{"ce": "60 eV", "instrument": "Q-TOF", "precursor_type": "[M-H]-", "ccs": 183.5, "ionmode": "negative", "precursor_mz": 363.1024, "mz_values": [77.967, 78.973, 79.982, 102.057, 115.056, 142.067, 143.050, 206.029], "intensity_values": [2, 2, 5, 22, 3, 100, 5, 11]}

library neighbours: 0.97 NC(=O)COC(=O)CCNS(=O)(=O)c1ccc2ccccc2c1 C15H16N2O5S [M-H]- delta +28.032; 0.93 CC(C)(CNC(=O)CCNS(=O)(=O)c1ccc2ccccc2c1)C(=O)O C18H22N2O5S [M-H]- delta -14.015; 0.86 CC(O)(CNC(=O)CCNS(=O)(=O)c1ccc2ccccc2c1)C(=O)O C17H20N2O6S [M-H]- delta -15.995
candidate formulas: C17H20N2O5S (+1.1 ppm), C13H24F3O4PS (+3.2 ppm), C15H17ClF4N4 (+5.2 ppm), C15H23ClFN2O3P (-6.1 ppm), C11H20ClF3N4O4 (-7.8 ppm); 122 CHNOPSFCl formulas within 10 ppm
formula: C17H20N2O5S
smiles: CC(C)(NC(=O)CCNS(=O)(=O)c1ccc2ccccc2c1)C(=O)O
